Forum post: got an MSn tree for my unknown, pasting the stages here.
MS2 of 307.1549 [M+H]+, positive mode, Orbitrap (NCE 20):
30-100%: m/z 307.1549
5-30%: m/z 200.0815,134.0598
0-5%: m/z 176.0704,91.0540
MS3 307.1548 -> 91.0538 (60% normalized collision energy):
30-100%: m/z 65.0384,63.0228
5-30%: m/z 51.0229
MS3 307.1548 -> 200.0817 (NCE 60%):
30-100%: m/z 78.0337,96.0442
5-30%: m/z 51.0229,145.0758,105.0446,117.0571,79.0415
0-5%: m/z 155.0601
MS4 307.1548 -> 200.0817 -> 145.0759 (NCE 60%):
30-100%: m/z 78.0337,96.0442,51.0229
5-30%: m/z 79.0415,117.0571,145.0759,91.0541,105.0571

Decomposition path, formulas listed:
C18H19N4O+ -(C11H12N4O)-> C7H7+
C18H19N4O+ -(C7H9N)-> C11H10N3O+ -(C2HNO)-> C9H9N2+
{"formula": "C18H18N4O", "smiles": "CCc1c(C(=O)N(C)c2ccccc2)cnn1-c1ccccn1"}
